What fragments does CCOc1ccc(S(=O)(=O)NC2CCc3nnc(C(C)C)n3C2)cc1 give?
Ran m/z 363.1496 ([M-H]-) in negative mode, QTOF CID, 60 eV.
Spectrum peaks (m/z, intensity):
92.026   76 <C4H2N3-> / 93.034   9 <C6H5O-> / 107.037   92 / 108.021   100 / 108.056   8 <C5H6N3-> / 118.030   20 / 121.066   5 <C8H9O-> / 124.088   16 <C6H10N3-> / 136.088   27 <C7H10N3-> / 155.988   33 / 170.999   31 / 177.115   15 <C9H13N4-> / 200.037   8 <C8H10NO3S-> / 226.097   9 / 227.104   9 / 242.129   34
Ion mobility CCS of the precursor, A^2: 193.2
